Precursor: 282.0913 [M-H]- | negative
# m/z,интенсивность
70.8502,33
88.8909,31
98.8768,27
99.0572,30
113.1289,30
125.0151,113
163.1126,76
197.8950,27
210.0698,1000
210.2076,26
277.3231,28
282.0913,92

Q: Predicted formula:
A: C14H18ClNO3
Q: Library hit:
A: 3-[1-(2-chloro-3-methylphenyl)-N-(propan-2-yl)formamido]propanoic acid
Q: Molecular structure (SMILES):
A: Cc1cccc(C(=O)N(CCC(=O)O)C(C)C)c1Cl
Q: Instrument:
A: Bruker timsTOF Pro 2
Q: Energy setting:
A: 20/40/60 eV combined
Q: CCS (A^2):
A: 176.4
